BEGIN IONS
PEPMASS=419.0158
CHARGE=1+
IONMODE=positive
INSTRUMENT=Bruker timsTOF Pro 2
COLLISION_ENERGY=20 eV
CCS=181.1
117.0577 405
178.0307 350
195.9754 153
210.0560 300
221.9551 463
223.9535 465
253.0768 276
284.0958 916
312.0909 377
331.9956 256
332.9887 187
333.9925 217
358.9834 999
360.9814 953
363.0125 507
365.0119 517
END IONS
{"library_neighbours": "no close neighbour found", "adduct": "[M+H]+", "formula": "C17H12BrFN4O3", "fragments": "178.0307 C9H5FNO2+", "groups": "ester; amide; methoxy; benzene ring; aryl fluoride; aryl bromide", "smiles": "COC(=O)c1cc(NC(=O)c2cn(-c3ccccc3Br)nn2)ccc1F", "name": "methyl 5-[1-(2-bromophenyl)-1H-1,2,3-triazole-4-amido]-2-fluorobenzoate"}
